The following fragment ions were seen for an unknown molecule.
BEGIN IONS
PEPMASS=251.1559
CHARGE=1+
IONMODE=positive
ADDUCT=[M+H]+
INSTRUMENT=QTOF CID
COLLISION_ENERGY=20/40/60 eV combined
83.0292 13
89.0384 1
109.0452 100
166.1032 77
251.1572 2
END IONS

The [M+H]+ assignment implies a neutral mass of 251.1559 - 1.0073 = 250.1486 Da.
9 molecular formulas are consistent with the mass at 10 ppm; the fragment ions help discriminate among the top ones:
C16H23Cl -0.8 ppm, 1%
C14H19FN2O +1.9 ppm, 100%
C17H18N2 +6.5 ppm, 1%
C7H16F2N8 +8.1 ppm, 47%
C9H22N4O2S +9.1 ppm, 99%
C14H19FN2O and C9H22N4O2S explain the fragments about equally well. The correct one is C14H19FN2O (+1.9 ppm, RDBE 6).
Top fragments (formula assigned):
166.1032 C10H13FN+, loss of C4H7NO
109.0452 C7H6F+, loss of C7H14N2O; fluorobenzyl
Parts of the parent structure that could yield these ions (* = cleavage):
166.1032 *N(Cc1cccc(F)c1)C1CC1
109.0452 *Cc1cccc(F)c1
This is (2S)-2-amino-N-cyclopropyl-N-[(3-fluorophenyl)methyl]butanamide (C14H19FN2O): CCC(N)C(=O)N(Cc1cccc(F)c1)C1CC1
